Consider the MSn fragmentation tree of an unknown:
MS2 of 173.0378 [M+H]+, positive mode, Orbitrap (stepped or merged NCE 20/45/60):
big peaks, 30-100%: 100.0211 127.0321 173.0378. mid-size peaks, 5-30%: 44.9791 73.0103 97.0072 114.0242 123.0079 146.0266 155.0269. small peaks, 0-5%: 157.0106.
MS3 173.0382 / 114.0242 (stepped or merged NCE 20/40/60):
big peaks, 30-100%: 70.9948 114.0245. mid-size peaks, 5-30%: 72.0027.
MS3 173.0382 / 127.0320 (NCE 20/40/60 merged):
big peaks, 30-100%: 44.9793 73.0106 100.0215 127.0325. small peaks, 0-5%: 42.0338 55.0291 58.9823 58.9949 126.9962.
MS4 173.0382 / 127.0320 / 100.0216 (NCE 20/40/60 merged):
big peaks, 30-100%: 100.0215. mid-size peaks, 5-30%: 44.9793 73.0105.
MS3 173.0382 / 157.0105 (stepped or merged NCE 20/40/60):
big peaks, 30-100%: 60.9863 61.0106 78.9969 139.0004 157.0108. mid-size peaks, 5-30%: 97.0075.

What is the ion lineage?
C6H9N2O2S+, minus C2H3O2 gives C4H6N2S+
C6H9N2O2S+, minus CH2O2 gives C5H7N2S+, minus CHN gives C4H6NS+
Question: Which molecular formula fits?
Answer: C6H8N2O2S
Question: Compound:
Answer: 2-[(4-methyl-1,3-thiazol-2-yl)amino]acetic acid
Question: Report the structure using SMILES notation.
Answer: Cc1csc(NCC(=O)O)n1
